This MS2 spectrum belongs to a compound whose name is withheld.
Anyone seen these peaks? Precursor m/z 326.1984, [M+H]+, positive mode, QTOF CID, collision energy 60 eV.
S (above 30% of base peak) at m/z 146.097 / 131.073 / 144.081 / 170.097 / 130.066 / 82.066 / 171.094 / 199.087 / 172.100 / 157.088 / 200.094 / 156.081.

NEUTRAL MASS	325.1903
PRECURSOR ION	C18H24N5O+
FRAGMENTS	200.094 C10H10N5+, 144.081 C10H10N+, 131.073 C9H9N+, 130.066 C9H8N+, 82.066 C5H8N+
FORMULA	C18H23N5O
RDBE	10
GROUPS	amide, secondary amine, benzene ring, piperidine
SMILES	C(=O)(c1nnn(C2CCNCC2)c1C)N1CCc2c(C)cccc21
NAME	4-methyl-1-[5-methyl-1-(piperidin-4-yl)-1H-1,2,3-triazole-4-carbonyl]-2,3-dihydro-1H-indole
